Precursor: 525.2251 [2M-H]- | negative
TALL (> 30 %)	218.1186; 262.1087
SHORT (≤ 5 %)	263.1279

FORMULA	C14H17NO4
RDBE	7
GROUPS	carboxylic acid; amide; benzene ring
SMILES	CC1(CNC(=O)c2cccc(C(=O)O)c2)CCCO1
INSTRUMENT	Bruker timsTOF Pro 2
COLLISION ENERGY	40 eV
CCS	228.9
